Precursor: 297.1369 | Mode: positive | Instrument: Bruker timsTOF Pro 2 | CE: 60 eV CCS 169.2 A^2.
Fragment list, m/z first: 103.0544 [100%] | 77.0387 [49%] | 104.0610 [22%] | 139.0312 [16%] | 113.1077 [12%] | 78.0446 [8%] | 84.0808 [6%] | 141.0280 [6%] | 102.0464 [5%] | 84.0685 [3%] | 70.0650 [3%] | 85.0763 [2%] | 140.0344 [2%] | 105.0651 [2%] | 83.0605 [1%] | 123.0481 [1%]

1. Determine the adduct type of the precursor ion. [M+H]+
2. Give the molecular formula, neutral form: C15H21ClN2O2
3. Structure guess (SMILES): CC(C(=O)O)N1CCN(C(C)c2ccc(Cl)cc2)CC1
4. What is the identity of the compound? 2-{4-[1-(4-chlorophenyl)ethyl]piperazin-1-yl}propanoic acid
